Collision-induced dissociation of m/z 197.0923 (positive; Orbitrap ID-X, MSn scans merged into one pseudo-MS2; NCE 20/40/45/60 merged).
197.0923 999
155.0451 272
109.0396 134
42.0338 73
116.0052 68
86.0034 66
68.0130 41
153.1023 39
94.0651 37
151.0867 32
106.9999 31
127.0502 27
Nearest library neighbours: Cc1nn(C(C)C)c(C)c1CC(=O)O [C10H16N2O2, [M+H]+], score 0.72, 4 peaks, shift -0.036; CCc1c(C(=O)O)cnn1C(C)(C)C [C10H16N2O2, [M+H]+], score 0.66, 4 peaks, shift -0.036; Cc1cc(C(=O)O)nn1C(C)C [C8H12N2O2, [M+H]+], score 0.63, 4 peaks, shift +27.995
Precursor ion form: [M+H]+
What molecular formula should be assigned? C9H12N2O3
Determine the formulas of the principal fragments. 155.0451 C6H7N2O3+; 153.1023 C8H13N2O+; 109.0396 C5H5N2O+
Unsaturation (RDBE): 5
Propose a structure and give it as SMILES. Cn1c(C(=O)O)c2n(c1=O)CCCC2
